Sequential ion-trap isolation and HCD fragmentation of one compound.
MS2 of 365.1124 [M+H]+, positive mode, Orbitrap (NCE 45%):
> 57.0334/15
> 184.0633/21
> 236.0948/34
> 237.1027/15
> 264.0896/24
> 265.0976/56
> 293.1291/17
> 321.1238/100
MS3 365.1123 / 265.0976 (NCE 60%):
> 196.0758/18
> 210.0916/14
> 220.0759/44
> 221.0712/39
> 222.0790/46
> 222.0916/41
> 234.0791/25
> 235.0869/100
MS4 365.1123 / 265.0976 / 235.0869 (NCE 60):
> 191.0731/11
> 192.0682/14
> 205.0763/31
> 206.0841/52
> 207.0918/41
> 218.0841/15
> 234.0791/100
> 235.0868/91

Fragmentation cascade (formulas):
C20H17N2O5+, minus C4H4O3 gives C16H13N2O2+, minus CH2O gives C15H11N2O+
1. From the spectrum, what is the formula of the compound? C20H16N2O5
2. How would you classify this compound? Alkaloids and derivatives / Camptothecins
3. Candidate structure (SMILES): Oc1cccc2nc3c(cc12)Cn1c-3cc2c(c1=O)COC(=O)C2(O)CC
4. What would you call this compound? 10-Hydroxycamptothecin
